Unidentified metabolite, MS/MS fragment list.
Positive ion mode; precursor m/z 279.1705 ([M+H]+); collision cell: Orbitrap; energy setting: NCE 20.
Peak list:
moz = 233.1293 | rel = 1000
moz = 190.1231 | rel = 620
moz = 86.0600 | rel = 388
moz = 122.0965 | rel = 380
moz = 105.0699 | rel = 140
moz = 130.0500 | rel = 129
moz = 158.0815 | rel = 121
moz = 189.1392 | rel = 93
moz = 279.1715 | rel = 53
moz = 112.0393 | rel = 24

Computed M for [M+H]+: 279.1705 - 1.0073 = 278.1632
Neutral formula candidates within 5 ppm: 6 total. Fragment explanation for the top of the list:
C15H22N2O3 +0.7 ppm, 100%
C8H22N8OS -1.8 ppm, 65%
C12H23FN2O4 -3.5 ppm, 57%
C10H23ClN6O +3.7 ppm, 69%
C9H23N6O2P +4.4 ppm, 87%
The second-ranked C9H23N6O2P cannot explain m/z 130.0500, whereas C15H22N2O3 assigns it as C5H8NO3+.
Formula C15H22N2O3 matches the most product ion signal (+0.7 ppm, 6 rings plus double bonds).
Observed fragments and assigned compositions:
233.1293 C13H17N2O2+, loss of ethanol (C2H6O)
190.1231 C12H16NO+, loss of C3H7NO2
189.1392 C12H17N2+, loss of C3H6O3
158.0815 C7H12NO3+, loss of C8H11N
130.0500 C5H8NO3+, loss of C10H15N
122.0965 C8H12N+, loss of C7H11NO3
105.0699 C8H9+, loss of C7H14N2O3
86.0600 C4H8NO+, loss of C11H15NO2
Q: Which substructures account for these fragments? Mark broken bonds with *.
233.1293 *C(=O)NCCCC(=O)NCCc1ccccc1
190.1231 *CCCC(=O)NCCc1ccccc1
158.0815 *C(=O)CCCNC(=O)OCC
130.0500 *OC(=O)NCCCC(*)=O
Answer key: santacruzamate A (C15H22N2O3); SMILES CCOC(=O)NCCCC(=O)NCCc1ccccc1
Similar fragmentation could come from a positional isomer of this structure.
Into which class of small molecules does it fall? Amino acids, peptides, and analogues
